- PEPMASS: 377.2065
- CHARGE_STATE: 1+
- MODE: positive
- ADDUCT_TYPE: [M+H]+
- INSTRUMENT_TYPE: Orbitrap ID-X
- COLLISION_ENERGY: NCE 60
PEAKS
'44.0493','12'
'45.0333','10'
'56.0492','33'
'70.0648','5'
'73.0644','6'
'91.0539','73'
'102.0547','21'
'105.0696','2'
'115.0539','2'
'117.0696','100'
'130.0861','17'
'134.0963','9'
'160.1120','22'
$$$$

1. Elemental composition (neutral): C20H28N2O5
2. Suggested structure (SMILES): CCOC(=O)C(CCc1ccccc1)NC(C)C(=O)N1CCCC1C(=O)O
3. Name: enalapril
